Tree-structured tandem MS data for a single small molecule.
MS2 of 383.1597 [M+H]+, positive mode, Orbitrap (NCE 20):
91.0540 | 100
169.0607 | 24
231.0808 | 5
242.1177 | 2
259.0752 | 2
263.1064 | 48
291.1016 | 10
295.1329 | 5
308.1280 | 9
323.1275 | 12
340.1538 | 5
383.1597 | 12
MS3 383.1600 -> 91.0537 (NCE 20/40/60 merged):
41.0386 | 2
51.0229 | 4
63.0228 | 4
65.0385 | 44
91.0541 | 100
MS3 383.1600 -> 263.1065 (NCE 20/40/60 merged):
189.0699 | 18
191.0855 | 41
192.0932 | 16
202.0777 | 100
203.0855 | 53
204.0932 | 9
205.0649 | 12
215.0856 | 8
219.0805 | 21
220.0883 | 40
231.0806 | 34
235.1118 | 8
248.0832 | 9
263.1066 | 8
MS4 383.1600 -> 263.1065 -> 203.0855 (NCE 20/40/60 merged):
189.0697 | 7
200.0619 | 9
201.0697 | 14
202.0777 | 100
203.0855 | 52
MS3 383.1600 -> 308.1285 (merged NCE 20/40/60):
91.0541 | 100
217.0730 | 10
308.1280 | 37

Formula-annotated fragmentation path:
C21H23N2O5+ -(C14H16N2O5)-> C7H7+
C21H23N2O5+ -(C3H8N2O3)-> C18H15O2+ -(C2H4O2)-> C16H11+
C21H23N2O5+ -(C2H5NO2)-> C19H18NO3+
1. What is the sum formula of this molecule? C21H22N2O5
2. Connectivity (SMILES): COC(=O)C1=C(C)NC(=O)NC1c1ccc(OCc2ccccc2)c(OC)c1
3. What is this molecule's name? methyl 4-[4-(benzyloxy)-3-methoxyphenyl]-6-methyl-2-oxo-1,2,3,4-tetrahydropyrimidine-5-carboxylate
